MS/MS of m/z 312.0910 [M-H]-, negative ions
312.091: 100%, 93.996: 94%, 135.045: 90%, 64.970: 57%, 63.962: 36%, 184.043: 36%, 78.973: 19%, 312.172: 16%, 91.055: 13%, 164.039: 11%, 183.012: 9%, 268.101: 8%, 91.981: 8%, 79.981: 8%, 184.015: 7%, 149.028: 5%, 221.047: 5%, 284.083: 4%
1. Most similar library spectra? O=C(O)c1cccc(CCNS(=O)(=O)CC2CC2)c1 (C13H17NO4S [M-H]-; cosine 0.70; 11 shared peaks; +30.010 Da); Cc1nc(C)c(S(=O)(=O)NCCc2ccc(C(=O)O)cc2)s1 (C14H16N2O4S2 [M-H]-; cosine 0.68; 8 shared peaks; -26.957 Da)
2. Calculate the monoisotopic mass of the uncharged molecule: 313.0984
3. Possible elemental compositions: C14H19NO5S (-0.4 ppm), C9H20ClN5O3S (+2.4 ppm), C15H20FNOS2 (+4.0 ppm); 22 CHNOPSFCl formulas within 5 ppm
4. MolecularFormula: C14H19NO5S
5. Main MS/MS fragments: 184.043 C8H10NO2S-; 135.045 C8H7O2-; 93.996 CH4NO2S-; 64.970 HO2S-; 63.962 O2S-
6. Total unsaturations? 6
7. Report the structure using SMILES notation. O=C(O)c1ccc(CCNS(=O)(=O)CC2CCCO2)cc1
8. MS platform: Orbitrap ID-X
9. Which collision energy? NCE 20/30/60 merged
